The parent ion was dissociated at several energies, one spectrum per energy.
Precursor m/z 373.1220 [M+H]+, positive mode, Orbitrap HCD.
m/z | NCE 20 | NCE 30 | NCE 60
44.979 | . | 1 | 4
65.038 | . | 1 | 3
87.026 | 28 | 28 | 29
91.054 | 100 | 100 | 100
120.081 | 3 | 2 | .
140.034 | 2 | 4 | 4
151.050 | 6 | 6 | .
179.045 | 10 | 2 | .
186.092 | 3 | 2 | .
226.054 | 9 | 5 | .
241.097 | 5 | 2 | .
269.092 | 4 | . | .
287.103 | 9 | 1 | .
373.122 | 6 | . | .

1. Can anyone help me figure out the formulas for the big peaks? 91.054 C7H7+, 87.026 C4H7S+
2. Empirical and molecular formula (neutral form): C19H20N2O4S
3. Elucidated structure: O=C(CNC(=O)c1cccnc1OC1CCSC1)OCc1ccccc1
